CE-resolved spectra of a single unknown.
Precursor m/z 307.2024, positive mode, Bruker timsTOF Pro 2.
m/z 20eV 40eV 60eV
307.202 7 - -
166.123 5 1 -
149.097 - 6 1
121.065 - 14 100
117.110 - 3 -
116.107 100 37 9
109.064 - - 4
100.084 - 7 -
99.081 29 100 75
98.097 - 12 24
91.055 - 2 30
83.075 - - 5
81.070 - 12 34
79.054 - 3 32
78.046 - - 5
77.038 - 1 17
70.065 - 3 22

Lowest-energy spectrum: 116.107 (C6H14NO+) on top. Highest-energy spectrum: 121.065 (C8H9O+) on top.
{"adduct": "[M+H]+", "formula": "C17H26N2O3", "smiles": "COc1ccc(CCCNC(=O)NC(C)C2CCCO2)cc1"}
